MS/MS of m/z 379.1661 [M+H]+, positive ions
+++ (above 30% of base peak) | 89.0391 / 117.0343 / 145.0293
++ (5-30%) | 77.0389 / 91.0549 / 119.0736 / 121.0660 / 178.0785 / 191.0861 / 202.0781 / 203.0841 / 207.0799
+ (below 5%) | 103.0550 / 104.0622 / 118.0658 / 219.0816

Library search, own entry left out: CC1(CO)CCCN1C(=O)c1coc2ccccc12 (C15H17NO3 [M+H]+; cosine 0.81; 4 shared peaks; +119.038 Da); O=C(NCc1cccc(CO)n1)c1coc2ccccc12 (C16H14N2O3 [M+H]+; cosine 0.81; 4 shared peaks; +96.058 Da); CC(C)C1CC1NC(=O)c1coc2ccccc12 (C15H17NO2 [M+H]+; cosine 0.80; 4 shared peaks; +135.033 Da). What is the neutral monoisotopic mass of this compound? 378.1580. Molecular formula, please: C22H22N2O4. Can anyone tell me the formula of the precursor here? C22H23N2O4+. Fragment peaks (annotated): 145.0293 C9H5O2+; 119.0736 C8H9N+; 117.0343 C8H5O+; 91.0549 C7H7+; 89.0391 C7H5+. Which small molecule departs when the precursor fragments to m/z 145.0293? C13H18N2O2. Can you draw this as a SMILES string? C(NC(=O)c1cc2ccccc2c(=O)o1)c1cccc(CN2CCOCC2)c1. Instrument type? Bruker timsTOF Pro 2. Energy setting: 60 eV. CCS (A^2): 186.2.
